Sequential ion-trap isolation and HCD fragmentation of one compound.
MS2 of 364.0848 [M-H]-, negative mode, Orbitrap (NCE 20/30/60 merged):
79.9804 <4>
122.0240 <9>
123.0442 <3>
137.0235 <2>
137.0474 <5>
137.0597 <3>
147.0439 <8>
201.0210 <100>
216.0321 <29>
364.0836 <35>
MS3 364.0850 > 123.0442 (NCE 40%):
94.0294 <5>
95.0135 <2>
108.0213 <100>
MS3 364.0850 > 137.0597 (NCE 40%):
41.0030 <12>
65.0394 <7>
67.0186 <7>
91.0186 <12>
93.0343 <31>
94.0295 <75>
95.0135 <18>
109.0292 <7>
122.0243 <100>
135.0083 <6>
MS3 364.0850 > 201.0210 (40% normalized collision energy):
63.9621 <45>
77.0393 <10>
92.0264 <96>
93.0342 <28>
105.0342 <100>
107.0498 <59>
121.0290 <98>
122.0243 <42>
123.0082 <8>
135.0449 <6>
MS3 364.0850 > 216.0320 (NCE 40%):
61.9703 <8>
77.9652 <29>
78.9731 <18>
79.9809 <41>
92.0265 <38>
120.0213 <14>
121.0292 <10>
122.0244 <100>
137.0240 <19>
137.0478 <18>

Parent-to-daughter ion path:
C17H18NO6S- -(C10H11NO4S)-> C7H7O2-
C17H18NO6S- -(C9H8O2)-> C8H10NO4S-
formula	C17H19NO6S
smiles	COc1ccc(OC)c(S(=O)(=O)NC(Cc2ccccc2)C(=O)O)c1
